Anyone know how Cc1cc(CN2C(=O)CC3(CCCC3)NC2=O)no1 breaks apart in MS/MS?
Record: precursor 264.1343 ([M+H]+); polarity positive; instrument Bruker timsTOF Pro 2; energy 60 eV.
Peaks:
#mz | INTENSITY [%] | label
81.0698 | 100.0 | C6H9+
79.0541 | 80.0 | C6H7+
67.0543 | 42.3 | C5H7+
77.0385 | 33.7 | C6H5+
84.0811 | 26.2 | C5H10N+
96.0442 | 14.5 | C5H6NO+
109.0651 | 11.3 | C7H9O+
93.0705 | 10.1 | C7H9+
91.0547 | 8.5 | C7H7+
65.0385 | 7.9 | C5H5+
95.0857 | 6.8 | C7H11+
103.0538 | 3.9 | 
68.0486 | 3.8 | C4H6N+
96.0804 | 3.3 | C6H10N+
94.0655 | 2.9 | C6H8N+
113.0707 | 2.8 | C5H9N2O+
